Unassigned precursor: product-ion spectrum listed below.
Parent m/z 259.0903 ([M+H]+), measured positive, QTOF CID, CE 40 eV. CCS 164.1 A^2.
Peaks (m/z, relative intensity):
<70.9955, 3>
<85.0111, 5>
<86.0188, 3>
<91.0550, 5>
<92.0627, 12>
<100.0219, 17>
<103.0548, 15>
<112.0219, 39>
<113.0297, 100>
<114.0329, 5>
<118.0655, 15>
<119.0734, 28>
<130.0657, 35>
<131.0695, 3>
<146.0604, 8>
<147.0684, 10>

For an [M+H]+ ion, the uncharged species has mass 259.0903 - 1.0073 = 258.0830 Da.
At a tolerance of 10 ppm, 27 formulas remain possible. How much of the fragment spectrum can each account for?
C6H16ClFN6S +0.2 ppm, 72%
C14H14N2OS +1.3 ppm, 96%
C11H15FN2O2S -3.1 ppm, 96%
C7H11FN8S +7.3 ppm, 85%
Result: C14H14N2OS (+1.3 ppm, RDBE 9). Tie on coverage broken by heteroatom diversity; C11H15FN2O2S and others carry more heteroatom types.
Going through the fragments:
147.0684 C9H9NO+, loss of C5H6NS
130.0657 C9H8N+, loss of C5H7NOS
119.0734 C8H9N+, loss of C6H6NOS
118.0655 C8H8N+, loss of C6H7NOS
113.0297 C5H7NS+, loss of C9H8NO
112.0219 C5H6NS+, loss of C9H9NO
103.0548 C8H7+, loss of C6H8N2OS
100.0219 C4H6NS+, loss of C10H9NO
92.0627 C7H8+, loss of C7H7N2OS
The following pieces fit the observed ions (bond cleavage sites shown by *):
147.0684 *NC(=O)C1Cc2ccccc21
113.0297 *Cc1scnc1C
112.0219 *Cc1scnc1C
103.0548 *C1Cc2ccccc21
Verdict: Cc1ncsc1CNC(=O)C1Cc2ccccc21 (formula C14H14N2OS).
Note: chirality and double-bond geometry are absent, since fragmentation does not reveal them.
